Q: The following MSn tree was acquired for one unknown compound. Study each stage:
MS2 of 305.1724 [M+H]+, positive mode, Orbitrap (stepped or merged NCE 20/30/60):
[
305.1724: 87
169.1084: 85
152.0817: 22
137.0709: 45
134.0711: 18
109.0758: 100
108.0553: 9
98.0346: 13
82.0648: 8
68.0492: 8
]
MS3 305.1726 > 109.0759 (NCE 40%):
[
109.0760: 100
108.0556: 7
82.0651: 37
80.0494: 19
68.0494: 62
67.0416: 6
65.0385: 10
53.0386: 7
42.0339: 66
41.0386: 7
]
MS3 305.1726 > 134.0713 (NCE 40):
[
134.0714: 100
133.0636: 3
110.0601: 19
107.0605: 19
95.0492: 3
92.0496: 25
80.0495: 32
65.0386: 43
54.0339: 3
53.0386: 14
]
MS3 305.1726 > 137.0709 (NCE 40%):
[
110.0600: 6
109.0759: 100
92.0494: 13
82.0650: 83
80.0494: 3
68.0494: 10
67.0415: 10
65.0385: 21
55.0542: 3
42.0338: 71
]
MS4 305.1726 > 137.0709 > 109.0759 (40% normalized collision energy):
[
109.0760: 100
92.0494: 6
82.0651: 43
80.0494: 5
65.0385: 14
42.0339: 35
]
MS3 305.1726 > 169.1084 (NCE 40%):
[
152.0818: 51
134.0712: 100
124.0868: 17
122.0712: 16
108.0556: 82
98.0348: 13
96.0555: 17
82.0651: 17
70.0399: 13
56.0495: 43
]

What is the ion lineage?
C14H21N6O2+ -(C8H12N4O2)-> C6H9N2+
C14H21N6O2+ -(C7H13N3O2)-> C7H8N3+
C14H21N6O2+ -(C7H12N4O)-> C7H9N2O+ -(CO)-> C6H9N2+
C14H21N6O2+ -(C7H8N2O)-> C7H13N4O+
Top-ranked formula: C14H20N6O2
Suggested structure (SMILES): Cc1cc(C)n(CC(=O)NCC2CCC(c3ncn[nH]3)O2)n1
